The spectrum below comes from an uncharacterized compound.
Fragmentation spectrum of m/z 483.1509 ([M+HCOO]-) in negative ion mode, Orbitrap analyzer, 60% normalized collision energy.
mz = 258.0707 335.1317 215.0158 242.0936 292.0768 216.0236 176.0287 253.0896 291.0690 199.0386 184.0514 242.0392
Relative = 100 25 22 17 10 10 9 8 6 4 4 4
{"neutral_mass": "438.1526", "precursor_ion": "C24H24FN4O4S-", "formula": "C23H23FN4O2S", "rdbe": "14", "smiles": "CCC(SC1=Nc2ccccc2C2=NC(C(C)C)C(=O)N12)C(=O)Nc1ccc(F)cc1"}
